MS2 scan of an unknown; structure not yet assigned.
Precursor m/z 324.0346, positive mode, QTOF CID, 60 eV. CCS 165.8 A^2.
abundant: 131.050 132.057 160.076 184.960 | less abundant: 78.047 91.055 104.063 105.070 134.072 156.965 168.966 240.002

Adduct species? [M+H]+
Give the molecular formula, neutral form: C13H14BrN3O2
What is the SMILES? Cc1nnc(CN2CCOc3ccc(Br)cc3C2)o1
Name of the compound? 7-bromo-4-[(5-methyl-1,3,4-oxadiazol-2-yl)methyl]-2,3,4,5-tetrahydro-1,4-benzoxazepine
